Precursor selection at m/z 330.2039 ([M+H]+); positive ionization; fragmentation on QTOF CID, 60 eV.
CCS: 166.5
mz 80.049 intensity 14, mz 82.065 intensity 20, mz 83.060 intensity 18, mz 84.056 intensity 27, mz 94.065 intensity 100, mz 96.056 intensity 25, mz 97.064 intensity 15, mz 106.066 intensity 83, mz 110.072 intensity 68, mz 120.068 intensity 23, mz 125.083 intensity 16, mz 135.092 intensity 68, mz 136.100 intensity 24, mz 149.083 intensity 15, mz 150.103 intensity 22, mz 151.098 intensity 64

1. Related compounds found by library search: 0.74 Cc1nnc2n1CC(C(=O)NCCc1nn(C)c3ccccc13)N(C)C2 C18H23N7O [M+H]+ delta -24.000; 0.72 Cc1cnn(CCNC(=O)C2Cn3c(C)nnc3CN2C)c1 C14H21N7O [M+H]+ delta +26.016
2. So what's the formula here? C16H23N7O
3. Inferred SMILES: Cc1nnc2n1CC(C(=O)NCc1cccc(N(C)C)n1)N(C)C2
